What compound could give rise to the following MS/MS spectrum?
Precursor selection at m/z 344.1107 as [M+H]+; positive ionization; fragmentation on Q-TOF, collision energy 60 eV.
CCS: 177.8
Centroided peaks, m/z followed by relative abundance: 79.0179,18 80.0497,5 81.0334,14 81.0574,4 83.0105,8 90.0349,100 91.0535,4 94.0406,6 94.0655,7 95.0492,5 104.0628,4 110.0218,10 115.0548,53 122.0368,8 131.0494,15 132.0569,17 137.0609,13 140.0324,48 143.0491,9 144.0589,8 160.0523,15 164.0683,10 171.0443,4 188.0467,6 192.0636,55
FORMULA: C16H16F3NO4
SMILES: COc1ccccc1OCc1ccc(C(=O)N(C)CC(F)(F)F)o1
